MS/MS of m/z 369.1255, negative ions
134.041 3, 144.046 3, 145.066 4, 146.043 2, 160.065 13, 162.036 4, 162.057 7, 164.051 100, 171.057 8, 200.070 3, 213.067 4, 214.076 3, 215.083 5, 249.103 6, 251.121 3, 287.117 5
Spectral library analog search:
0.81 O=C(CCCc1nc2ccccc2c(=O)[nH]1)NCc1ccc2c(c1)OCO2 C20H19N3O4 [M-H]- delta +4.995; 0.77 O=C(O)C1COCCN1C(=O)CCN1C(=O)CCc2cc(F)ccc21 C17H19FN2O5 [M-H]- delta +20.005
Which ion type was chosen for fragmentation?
[M-H]-
Which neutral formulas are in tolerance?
C20H19FN2O4 (-0.3 ppm), C21H20F2N2S (+3.4 ppm), C15H22N4O5S (+4.6 ppm), C17H29Cl2FOS (+7.4 ppm), C16H23N2O6P (+9.2 ppm); 104 CHNOPSFCl formulas within 10 ppm
Elemental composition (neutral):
C20H19FN2O4
Which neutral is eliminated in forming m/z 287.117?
CH3FO3
Putative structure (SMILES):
O=C(O)c1ccc(CNC(=O)CCN2C(=O)CCc3cc(F)ccc32)cc1
Instrument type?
Bruker timsTOF Pro 2
Energy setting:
40 eV
Collision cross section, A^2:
193.3
